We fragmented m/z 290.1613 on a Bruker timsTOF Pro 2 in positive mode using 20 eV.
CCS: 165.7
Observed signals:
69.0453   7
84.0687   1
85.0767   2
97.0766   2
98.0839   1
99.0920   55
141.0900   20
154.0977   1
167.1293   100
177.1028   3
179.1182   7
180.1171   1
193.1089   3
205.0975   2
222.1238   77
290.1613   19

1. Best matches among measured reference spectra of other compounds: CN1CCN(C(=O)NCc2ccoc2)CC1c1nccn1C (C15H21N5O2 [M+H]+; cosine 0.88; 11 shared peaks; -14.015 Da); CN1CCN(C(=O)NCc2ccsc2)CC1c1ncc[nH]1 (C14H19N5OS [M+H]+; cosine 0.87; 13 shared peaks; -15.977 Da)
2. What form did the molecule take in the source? [M+H]+
3. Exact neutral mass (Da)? 289.1539
4. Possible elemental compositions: C14H19N5O2 (+0.5 ppm), C11H23ClF3N3 (+2.6 ppm), C8H21F2N5O4 (-7.4 ppm); 13 CHNOPSFCl formulas within 10 ppm
5. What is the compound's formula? C14H19N5O2
6. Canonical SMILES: CN1CCN(C(=O)NCc2ccoc2)CC1c1ncc[nH]1
